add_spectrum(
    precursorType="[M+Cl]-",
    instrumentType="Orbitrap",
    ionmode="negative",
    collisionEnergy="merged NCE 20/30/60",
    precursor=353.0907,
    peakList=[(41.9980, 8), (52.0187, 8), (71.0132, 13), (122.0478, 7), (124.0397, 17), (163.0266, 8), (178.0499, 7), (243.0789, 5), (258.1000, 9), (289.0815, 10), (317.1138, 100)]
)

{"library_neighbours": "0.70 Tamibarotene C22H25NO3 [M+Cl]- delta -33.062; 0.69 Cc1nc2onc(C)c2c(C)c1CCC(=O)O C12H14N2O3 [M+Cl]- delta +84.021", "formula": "C16H18N2O5", "fragments": "317.1138 C16H17N2O5-, 289.0815 C14H13N2O5-, 258.1000 C14H14N2O3-", "diagnostic_ions": "41.9980 = cyanate", "smiles": "COc1cc(C(=O)Nc2onc3c2CCC3)cc(OC)c1OC"}
